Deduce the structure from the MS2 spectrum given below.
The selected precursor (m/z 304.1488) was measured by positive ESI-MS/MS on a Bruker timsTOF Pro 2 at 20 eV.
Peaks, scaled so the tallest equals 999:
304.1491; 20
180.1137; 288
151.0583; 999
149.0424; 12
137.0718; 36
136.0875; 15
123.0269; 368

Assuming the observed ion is [M+H]+, M is 304.1488 - 1.0073 = 303.1415 Da.
Taking C16H21N3OS from the 28 candidates at 10 ppm (+3.3 ppm error, RDBE 8).
Interpretation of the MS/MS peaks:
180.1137 C9H14N3O+, loss of C7H8S
151.0583 C9H11S+, loss of C7H11N3O
137.0718 C7H9N2O+, loss of C9H13NS
123.0269 C7H7S+, loss of C9H15N3O
Pieces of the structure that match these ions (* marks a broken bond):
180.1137 *CCNC(=O)c1cc(CCC)n[nH]1
151.0583 *CCSc1ccc(C)cc1
137.0718 *C(=O)c1cc(CCC)n[nH]1
123.0269 *Sc1ccc(C)cc1
In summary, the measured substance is CCCc1cc(C(=O)NCCSc2ccc(C)cc2)[nH]n1, of composition C16H21N3OS.
